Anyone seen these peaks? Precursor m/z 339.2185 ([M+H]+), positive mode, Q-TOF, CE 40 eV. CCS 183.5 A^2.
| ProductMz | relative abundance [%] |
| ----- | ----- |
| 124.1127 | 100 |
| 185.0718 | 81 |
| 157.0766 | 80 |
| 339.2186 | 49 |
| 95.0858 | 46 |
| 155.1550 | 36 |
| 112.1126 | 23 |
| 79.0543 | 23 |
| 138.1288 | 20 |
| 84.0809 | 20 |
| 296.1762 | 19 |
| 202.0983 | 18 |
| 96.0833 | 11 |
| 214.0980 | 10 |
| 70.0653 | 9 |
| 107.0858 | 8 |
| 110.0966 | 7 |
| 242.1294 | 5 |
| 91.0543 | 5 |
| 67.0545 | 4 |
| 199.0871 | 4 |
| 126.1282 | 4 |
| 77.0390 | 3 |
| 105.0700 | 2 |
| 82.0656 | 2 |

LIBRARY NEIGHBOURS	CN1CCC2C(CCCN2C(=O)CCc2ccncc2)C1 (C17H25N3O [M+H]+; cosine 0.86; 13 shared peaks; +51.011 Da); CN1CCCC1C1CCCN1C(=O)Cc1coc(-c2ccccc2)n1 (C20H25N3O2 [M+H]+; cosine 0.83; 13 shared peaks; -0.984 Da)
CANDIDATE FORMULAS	C17H35FOS2 (-0.3 ppm), C20H26N4O (+1.7 ppm), C17H32F2O2S (+6.3 ppm), C18H36Cl2O (-9.2 ppm); 25 CHNOPSFCl formulas within 10 ppm
FORMULA	C20H26N4O
SMILES	CN1CCCC1C1CCCN1C(=O)Cc1ccc(-n2cccn2)cc1
